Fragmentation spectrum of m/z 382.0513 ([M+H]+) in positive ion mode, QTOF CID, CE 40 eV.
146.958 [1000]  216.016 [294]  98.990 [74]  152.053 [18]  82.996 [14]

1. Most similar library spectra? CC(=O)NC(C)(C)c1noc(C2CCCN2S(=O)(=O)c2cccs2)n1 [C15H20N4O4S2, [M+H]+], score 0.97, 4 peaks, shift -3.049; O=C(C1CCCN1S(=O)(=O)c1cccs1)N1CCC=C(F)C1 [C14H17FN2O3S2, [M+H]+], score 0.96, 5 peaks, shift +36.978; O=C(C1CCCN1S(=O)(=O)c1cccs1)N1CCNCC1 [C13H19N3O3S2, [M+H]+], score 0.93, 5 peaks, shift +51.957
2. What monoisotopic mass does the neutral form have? 381.0429
3. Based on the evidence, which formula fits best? C13H14F3N3O3S2
4. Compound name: 5-[1-(thiophene-2-sulfonyl)pyrrolidin-2-yl]-3-(3,3,3-trifluoropropyl)-1,2,4-oxadiazole
5. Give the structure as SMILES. O=S(=O)(c1cccs1)N1CCCC1c1nc(CCC(F)(F)F)no1
